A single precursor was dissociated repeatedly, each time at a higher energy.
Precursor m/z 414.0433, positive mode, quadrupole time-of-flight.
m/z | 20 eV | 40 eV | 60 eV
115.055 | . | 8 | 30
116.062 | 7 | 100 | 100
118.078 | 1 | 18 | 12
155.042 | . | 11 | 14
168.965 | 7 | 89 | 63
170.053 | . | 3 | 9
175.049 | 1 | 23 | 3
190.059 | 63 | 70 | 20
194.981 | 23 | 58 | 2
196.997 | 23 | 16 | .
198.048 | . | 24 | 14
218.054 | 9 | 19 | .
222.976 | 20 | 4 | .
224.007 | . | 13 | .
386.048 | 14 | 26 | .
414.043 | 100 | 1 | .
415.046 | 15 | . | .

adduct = [M+H]+
fragments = 386.048 C16H16BrF3N3+, 224.007 C10H11BrN+, 222.976 C10H8BrO+, 218.054 C8H7F3N3O+, 198.048 C8H6F2N3O+, 190.059 C7H7F3N3+, 175.049 C7H6F3N2+, 168.965 C7H6Br+
formula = C17H15BrF3N3O
smiles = O=C(N1CCc2[nH]nc(C(F)(F)F)c2C1)C1(c2ccc(Br)cc2)CC1
